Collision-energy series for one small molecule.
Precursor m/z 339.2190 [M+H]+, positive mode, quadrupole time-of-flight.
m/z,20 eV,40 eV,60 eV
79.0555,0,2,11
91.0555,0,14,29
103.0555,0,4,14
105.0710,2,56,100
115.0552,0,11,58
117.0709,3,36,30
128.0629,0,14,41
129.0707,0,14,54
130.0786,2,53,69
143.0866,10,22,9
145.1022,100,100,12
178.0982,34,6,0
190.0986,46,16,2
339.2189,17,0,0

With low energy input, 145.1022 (C11H13+) is the prominent product ion; with high energy input, 105.0710 (C8H9+) is.
Determine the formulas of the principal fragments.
190.0986 C10H12N3O+, 178.0982 C9H12N3O+, 145.1022 C11H13+, 143.0866 C11H11+, 130.0786 C10H10+, 129.0707 C10H9+, 128.0629 C10H8+, 117.0709 C9H9+
Which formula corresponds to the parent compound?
C20H26N4O
Annotated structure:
c1cccc(C)c1C1CC(NC2CCC(=O)NC2c2ccnn2C)C1
